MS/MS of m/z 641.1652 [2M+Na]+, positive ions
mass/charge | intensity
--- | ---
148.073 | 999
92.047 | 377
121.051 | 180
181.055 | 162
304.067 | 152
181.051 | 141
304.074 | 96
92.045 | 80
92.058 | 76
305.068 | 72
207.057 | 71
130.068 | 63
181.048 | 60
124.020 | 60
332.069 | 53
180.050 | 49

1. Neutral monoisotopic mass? 309.0871
2. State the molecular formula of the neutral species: C10H14F3N5OS
3. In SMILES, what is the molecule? C(n1nnnc1SC(C)C(=O)N1CCCC1)C(F)(F)F
4. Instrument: Bruker timsTOF Pro 2
5. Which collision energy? 60 eV
6. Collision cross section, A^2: 232.8
